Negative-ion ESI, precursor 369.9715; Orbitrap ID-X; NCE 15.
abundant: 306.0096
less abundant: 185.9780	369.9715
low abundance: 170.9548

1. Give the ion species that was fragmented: [M-H]-
2. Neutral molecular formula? C13H10ClN3O4S2
3. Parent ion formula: C13H9ClN3O4S2-
4. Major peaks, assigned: 306.0096 C13H9ClN3O2S-, 185.9780 C7H5ClNOS-
5. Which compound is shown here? Lornoxicam
6. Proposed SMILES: CN1C(C(=O)Nc2ccccn2)=C(O)c2sc(Cl)cc2S1(=O)=O
